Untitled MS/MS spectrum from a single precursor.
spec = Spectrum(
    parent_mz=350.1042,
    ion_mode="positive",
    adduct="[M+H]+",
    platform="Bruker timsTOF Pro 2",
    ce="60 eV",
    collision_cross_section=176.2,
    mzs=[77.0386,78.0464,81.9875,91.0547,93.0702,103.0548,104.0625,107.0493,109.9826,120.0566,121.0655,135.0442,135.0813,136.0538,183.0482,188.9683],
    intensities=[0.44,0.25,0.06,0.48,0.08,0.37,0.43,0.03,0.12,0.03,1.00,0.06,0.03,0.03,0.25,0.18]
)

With [M+H]+ as the ion type, we get M = 350.1042 - 1.0073 = 349.0969.
Mass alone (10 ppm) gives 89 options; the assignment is C15H18F3NO3S, error +2.8 ppm, RDBE 6.
Interpretation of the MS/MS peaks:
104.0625 C8H8+, loss of C7H11F3NO3S
103.0548 C8H7+, loss of C7H12F3NO3S
77.0386 C6H5+, loss of C9H14F3NO3S; phenyl
Identification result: N-cyclopropyl-5-methanesulfonyl-2,3-dimethyl-N-(2,2,2-trifluoroethyl)benzamide (C15H18F3NO3S) with SMILES Cc1cc(S(C)(=O)=O)cc(C(=O)N(CC(F)(F)F)C2CC2)c1C.
